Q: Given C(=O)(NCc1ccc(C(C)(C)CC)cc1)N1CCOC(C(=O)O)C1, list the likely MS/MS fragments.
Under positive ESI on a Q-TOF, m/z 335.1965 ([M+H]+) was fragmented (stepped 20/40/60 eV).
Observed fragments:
**Large (30-100%)** 86.0609 [C4H8NO+]; 105.0704; 117.0701 [C9H9+]; 132.0662 [C5H10NO3+]; 132.0938 [C10H12+]; 161.1331 [C12H17+]; 335.1971 [C18H27N2O4+]
**Medium (5-30%)** 91.0549 [C7H7+]; 119.0859 [C9H11+]; 130.0504 [C5H8NO3+]; 131.0859 [C10H11+]; 158.0450 [C6H8NO4+]; 187.0718 [C7H11N2O4+]
**Small (0-5%)** 103.0545; 104.0625; 115.0551 [C9H7+]; 146.1097 [C11H14+]; 289.1920 [C17H25N2O2+]; 292.1918
